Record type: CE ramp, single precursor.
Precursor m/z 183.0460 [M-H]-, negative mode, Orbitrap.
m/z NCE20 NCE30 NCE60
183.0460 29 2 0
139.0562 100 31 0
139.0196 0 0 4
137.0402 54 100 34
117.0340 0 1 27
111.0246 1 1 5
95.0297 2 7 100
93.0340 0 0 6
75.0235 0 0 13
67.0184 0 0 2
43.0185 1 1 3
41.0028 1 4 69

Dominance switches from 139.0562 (C8H8FO-) to 95.0297 (C6H4F-) across the collision energy range.
formula: C9H9FO3
smiles: CC(O)(C(=O)O)c1ccc(F)cc1
